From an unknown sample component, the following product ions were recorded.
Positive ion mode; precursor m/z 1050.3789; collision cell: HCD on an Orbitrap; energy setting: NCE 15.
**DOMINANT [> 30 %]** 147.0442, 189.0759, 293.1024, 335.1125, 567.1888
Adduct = [M+NH4]+
Formula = C49H60O24
Class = Flavonoid glycosides
Smiles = CC(=O)OC1C(OC2C(C)OC(Oc3cc(O)c(C4OCC(O)C(O)C4OC4OC(C)C(O)C(O)C4O)c(O)c3C(=O)CCc3ccc(O)cc3)C(OC(=O)C=Cc3ccc(O)cc3)C2O)OC(C)C(O)C1O
